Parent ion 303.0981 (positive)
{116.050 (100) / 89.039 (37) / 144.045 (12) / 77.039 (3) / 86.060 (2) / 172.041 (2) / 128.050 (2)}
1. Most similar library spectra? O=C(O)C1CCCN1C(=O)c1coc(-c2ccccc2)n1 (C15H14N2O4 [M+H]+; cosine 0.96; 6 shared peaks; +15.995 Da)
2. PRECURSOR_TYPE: [M+H]+
3. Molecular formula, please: C15H14N2O5
4. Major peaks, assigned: 144.045 C9H6NO+; 116.050 C8H6N+
5. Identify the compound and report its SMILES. O=C(O)C1COCCN1C(=O)c1coc(-c2ccccc2)n1
6. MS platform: Bruker timsTOF Pro 2
7. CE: 60 eV
8. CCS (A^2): 167.5
